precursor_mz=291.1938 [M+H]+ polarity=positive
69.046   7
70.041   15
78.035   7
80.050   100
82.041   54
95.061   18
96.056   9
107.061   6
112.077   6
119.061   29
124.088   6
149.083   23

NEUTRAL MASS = 290.1855
FORMULA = C14H22N6O
FRAGMENTS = 149.083 C7H9N4+, 119.061 C7H7N2+, 96.056 C4H6N3+, 95.061 C5H7N2+, 82.041 C3H4N3+, 80.050 C5H6N+, 78.035 C5H4N+, 70.041 C2H4N3+
GROUPS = methoxy, tertiary amine, pyrrolidine, imidazole
SMILES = CCCn1ncnc1CN1CC(OC)CC1c1ncc[nH]1
INSTRUMENT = Bruker timsTOF Pro 2
COLLISION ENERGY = 60 eV
CCS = 168.4
